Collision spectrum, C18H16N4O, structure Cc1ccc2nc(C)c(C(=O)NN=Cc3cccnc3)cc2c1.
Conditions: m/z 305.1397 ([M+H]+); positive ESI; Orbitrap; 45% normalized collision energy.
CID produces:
strong (>30%): 144.0808 [C10H10N+] 156.0808 [C11H10N+] 157.0886 [C11H11N+] 158.0965 [C11H12N+] 184.0758 [C12H10NO+] 199.0866 [C12H11N2O+]
medium (5-30%): 105.0447 [C6H5N2+] 143.0730 [C10H9N+] 171.0918 [C11H11N2+] 172.0996 [C11H12N2+] 174.0915 183.0919 [C12H11N2+] 189.0785 200.0944 [C12H12N2O+] 201.1023 [C12H13N2O+]
weak (<5%): 129.0699
